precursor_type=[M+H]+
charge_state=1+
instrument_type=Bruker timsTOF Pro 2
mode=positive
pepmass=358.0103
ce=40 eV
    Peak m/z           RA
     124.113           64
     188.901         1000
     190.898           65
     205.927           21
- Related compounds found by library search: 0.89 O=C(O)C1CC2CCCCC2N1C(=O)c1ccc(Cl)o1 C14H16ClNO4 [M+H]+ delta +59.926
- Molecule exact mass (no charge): 357.0034
- Composition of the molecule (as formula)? C14H16BrNO3S
- Interpreted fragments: 188.901 C5H2BrOS+, 124.113 C8H14N+
- Deduced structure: O=C(O)C1CC2CCCCC2N1C(=O)c1sccc1Br
